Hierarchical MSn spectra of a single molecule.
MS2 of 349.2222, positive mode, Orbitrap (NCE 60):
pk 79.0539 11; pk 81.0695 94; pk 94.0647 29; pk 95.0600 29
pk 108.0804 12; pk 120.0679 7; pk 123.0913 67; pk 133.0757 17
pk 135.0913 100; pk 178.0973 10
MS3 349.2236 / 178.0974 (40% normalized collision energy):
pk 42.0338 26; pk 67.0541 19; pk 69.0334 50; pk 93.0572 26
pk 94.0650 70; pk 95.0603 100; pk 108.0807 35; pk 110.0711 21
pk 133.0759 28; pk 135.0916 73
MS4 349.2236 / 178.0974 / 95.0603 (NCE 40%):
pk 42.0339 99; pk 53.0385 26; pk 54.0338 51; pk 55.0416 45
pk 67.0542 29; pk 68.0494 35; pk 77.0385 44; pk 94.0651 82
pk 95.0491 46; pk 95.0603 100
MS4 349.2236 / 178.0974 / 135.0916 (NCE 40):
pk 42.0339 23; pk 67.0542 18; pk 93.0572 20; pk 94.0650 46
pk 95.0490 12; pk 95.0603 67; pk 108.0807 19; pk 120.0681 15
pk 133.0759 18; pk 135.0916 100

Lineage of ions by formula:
C18H29N4O3+, minus C9H17NO2 gives C9H12N3O+, minus C4H5NO gives C5H7N2+
C18H29N4O3+, minus C9H17NO2 gives C9H12N3O+, minus CHNO gives C8H11N2+
{"adduct": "[M+H]+", "formula": "C18H28N4O3", "smiles": "CCOC(=O)C1CCC(NC(=O)N2CCC(c3cnn(C)c3)C2)CC1"}
